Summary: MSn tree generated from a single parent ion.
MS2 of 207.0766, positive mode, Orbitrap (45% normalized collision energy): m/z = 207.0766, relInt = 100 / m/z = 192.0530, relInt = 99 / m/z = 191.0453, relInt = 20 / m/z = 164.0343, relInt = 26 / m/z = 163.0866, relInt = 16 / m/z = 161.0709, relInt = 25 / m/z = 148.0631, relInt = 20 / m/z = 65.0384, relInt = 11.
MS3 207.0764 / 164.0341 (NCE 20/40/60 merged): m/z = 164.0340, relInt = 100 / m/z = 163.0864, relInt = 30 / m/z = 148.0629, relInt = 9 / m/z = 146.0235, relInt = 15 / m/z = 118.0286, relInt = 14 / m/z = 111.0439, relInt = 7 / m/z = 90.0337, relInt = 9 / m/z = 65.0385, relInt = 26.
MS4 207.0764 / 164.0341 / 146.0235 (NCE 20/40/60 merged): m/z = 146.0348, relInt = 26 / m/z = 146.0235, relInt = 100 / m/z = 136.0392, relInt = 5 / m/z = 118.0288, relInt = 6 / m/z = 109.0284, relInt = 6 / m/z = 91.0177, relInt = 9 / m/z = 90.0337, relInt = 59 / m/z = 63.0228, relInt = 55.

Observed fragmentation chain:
C10H11N2O3+, minus C2H5N gives C8H6NO3+, minus H2O gives C8H4NO2+
ADDUCT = [M+H]+
FORMULA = C10H10N2O3
SMILES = CN(C)c1nc2cc(C(=O)O)ccc2o1
